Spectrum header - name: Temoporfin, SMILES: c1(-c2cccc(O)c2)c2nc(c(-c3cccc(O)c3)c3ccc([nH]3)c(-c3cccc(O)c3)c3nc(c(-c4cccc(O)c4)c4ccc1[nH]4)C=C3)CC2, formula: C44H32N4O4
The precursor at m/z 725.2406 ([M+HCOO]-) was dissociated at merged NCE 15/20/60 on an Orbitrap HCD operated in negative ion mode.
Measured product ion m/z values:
# Peak m/z,int
132.045,19
158.062,9
168.046,8
182.061,7
233.073,9
337.099,12
339.115,11
679.232,100
